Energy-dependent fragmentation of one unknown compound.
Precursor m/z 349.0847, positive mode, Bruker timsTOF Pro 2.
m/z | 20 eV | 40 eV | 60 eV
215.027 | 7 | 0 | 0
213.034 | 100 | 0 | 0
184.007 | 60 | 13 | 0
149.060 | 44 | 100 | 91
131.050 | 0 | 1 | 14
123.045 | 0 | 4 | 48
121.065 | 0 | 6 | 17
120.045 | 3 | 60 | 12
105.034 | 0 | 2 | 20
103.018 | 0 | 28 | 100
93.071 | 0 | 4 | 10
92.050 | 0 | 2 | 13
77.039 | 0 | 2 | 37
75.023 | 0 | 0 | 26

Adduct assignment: [M+H]+
Major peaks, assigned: 184.007 C7H6NO3S+, 149.060 C9H9O2+, 131.050 C9H7O+, 123.045 C7H7O2+, 121.065 C8H9O+, 120.045 C7H6NO+, 105.034 C7H5O+, 103.018 C7H3O+
MolecularFormula: C16H16N2O5S
Structure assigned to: 4-{[(2,3-dihydro-1,4-benzodioxin-6-yl)methyl]sulfamoyl}benzamide
Compound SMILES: NC(=O)c1ccc(S(=O)(=O)NCc2ccc3c(c2)OCCO3)cc1
